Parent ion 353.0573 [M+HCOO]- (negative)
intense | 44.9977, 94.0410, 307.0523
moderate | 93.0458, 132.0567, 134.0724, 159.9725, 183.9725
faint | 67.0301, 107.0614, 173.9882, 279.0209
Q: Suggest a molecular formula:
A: C14H14Cl2N4
Q: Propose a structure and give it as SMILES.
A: Clc1ccc(N2CCC(Nc3cnccn3)C2)cc1Cl
Q: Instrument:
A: Orbitrap ID-X, MSn scans merged into one pseudo-MS2
Q: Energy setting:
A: NCE 15/20/40/60 merged
